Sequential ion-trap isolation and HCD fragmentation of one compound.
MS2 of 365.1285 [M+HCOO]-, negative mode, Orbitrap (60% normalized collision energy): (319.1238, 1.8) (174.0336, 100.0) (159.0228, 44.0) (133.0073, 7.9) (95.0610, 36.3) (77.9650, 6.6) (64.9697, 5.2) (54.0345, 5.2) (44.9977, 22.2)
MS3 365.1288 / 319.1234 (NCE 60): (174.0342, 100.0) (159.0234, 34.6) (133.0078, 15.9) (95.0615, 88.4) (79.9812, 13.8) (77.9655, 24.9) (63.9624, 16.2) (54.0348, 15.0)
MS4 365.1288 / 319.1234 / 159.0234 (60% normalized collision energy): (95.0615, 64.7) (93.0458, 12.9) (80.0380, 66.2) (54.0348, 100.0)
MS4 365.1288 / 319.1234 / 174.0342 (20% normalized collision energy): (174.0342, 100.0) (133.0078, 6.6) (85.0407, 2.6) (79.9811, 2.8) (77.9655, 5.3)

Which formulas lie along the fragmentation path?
C16H21N4O4S-, minus CH2O2 gives C15H19N4O2S-, minus C10H12N2 gives C5H7N2O2S-
C16H21N4O4S-, minus CH2O2 gives C15H19N4O2S-, minus C10H11N gives C5H8N3O2S-
Neutral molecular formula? C15H20N4O2S. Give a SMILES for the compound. Cc1nn(C)cc1S(=O)(=O)NCC1Cc2ccccc2CN1.
